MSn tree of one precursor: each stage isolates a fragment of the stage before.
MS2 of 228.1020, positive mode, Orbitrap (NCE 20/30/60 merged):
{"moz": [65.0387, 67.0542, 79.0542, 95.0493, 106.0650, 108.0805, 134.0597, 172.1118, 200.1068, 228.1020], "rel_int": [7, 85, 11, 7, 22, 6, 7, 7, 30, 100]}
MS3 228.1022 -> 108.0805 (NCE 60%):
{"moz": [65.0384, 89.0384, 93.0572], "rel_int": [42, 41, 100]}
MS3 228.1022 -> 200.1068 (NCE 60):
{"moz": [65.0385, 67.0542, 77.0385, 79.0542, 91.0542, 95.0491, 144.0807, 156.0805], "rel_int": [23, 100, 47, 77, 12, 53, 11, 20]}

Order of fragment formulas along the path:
C14H14NO2+ -(C7H4O2)-> C7H10N+
C14H14NO2+ -(CO)-> C13H14NO+
1. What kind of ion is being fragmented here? [M+H-H2O]+
2. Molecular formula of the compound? C14H15NO3
3. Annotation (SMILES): Cc1ccc(NC(=O)C2CC=CC2)cc1C(=O)O
